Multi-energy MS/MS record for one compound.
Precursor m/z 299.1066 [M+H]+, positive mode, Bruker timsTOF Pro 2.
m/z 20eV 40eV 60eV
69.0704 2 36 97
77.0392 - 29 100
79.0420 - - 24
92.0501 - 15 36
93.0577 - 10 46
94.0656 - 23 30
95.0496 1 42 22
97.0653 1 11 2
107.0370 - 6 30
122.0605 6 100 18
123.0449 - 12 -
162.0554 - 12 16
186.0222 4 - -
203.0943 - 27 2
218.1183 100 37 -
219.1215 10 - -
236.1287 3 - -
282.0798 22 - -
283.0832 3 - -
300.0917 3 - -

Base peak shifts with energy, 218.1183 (C13H16NO2+) first, then 77.0392 (C6H5+) at the top of the ramp.
fragments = 282.0798 C13H16NO4S+, 218.1183 C13H16NO2+, 203.0943 C12H13NO2+, 162.0554 C9H8NO2+, 122.0605 C7H8NO+, 97.0653 C6H9O+, 95.0496 C6H7O+, 94.0656 C6H8N+
formula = C13H18N2O4S
smiles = COc1ccc(S(N)(=O)=O)cc1NC(=O)C1CCCC1
name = N-(2-methoxy-5-sulfamoylphenyl)cyclopentanecarboxamide
